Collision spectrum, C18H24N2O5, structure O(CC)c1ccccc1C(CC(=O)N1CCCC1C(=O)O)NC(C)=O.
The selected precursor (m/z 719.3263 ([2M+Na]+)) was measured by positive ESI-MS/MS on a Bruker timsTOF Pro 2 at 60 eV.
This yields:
+++, 30-100% at m/z 274.106 [C13H17NNaO4+]; 371.159 [C18H24N2NaO5+].
++, 5-30% at m/z 312.121 [C16H19NNaO4+].
+, 0-5% at m/z 138.053 [C5H9NNaO2+].
Collision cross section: 267.8
